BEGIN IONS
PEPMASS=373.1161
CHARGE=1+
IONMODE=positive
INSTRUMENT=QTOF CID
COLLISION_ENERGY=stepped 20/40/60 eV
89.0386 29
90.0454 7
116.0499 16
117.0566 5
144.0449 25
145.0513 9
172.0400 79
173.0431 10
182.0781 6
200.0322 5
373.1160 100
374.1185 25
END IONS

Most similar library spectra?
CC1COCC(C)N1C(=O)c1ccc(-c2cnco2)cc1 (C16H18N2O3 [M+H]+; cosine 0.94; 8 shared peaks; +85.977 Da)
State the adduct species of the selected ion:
[M+H]+
Candidate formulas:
C20H15F3N2O2 (+0.7 ppm), C15H13FN8O3 (-1.7 ppm), C17H25ClN2OS2 (-2.3 ppm), C12H17ClN8O4 (+7.2 ppm); 128 CHNOPSFCl formulas within 10 ppm
Q: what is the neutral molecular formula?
C20H15F3N2O2
Ion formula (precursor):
C20H16F3N2O2+
How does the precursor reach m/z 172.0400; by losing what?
C10H10F3N
Which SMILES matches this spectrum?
O=C(c1ccc(-c2cnco2)cc1)N1CCCc2cc(C(F)(F)F)ccc21
